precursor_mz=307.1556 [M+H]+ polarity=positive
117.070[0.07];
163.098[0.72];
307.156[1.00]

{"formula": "C18H18N4O", "fragments": "163.098 C8H11N4+; 117.070 C9H9+", "smiles": "CCn1c(NC(=O)C2Cc3ccccc3C2)nc2cccnc21", "instrument": "Orbitrap ID-X", "collision_energy": "NCE 20"}
